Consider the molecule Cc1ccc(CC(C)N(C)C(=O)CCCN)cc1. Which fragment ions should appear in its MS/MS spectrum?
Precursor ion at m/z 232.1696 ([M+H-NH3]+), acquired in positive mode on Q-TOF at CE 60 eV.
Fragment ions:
[77.0389,671]
[79.0544,513]
[91.0551,85]
[103.0541,228]
[105.0702,999]
Ion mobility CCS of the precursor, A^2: 150.9
